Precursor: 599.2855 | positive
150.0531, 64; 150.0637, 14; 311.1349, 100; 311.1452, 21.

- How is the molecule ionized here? [2M+Na]+
- Elemental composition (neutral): C16H20N2O3
- Which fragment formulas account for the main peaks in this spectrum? 150.0531 C6H9NNaO2+
- Putative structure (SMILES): C1(C(=O)O)CCCN1CC(=O)N1c2ccccc2CC1C
- Which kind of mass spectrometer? Bruker timsTOF Pro 2
- Energy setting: 60 eV
- Collision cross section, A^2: 230.3
